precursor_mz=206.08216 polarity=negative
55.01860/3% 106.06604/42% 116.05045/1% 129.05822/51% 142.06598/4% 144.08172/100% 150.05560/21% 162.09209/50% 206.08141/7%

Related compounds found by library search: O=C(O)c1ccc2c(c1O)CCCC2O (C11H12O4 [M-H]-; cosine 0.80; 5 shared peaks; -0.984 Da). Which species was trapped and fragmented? [M-H]-. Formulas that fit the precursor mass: C11H13NO3 (-0.5 ppm), C9H15F2NS (+0.5 ppm), C6H14ClN5O (+3.6 ppm), C5H14N5O2P (+4.5 ppm). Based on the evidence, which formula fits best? C11H13NO3. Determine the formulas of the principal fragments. 162.09209 C10H12NO-, 150.05560 C8H8NO2-, 144.08172 C10H10N-, 129.05822 C9H7N-, 106.06604 C7H8N-. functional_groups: carboxylic acid, amide, benzene ring. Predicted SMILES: CCC(=O)Nc1c(C)cccc1C(=O)O. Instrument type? Orbitrap ID-X, MSn scans merged into one pseudo-MS2. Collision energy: stepped or merged NCE 20/30/40/60.
